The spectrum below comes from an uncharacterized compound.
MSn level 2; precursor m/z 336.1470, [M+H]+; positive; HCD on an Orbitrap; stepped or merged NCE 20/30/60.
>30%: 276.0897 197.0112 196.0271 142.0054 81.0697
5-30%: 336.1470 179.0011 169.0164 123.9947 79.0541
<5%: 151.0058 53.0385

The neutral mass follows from [M+H]+ as 336.1470 - 1.0073 = 335.1397 Da.
5 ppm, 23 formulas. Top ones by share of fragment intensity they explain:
C16H22N3O3P -0.5 ppm, 100%
C17H22ClN3O2 -1.0 ppm, 100%
C12H23Cl2N7 +1.6 ppm, 98%
Explained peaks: C17H22ClN3O2 ties C16H22N3O3P. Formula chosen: C17H22ClN3O2 (-1.0 ppm, RDBE 8).
Taking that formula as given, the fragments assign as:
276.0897 C14H15ClN3O+, loss of C3H8O
196.0271 C8H7ClN3O+, loss of C9H16O
179.0011 C8H4ClN2O+, loss of C9H19NO
151.0058 C7H4ClN2+, loss of C10H19NO2
81.0697 C6H9+, loss of C11H14ClN3O2
79.0541 C6H7+, loss of C11H16ClN3O2
53.0385 C4H5+, loss of C13H18ClN3O2
Substructure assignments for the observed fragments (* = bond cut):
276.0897 *C1CCC(NC(=O)c2ncc3cc(Cl)ccn23)CC1
196.0271 *NC(=O)c1ncc2cc(Cl)ccn12
179.0011 *C(=O)c1ncc2cc(Cl)ccn12
151.0058 *c1ncc2cc(Cl)ccn12
What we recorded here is 7-chloro-N-[4-(propan-2-yloxy)cyclohexyl]imidazo[1,5-a]pyridine-3-carboxamide, with formula C17H22ClN3O2 and SMILES CC(C)OC1CCC(NC(=O)c2ncc3cc(Cl)ccn23)CC1.
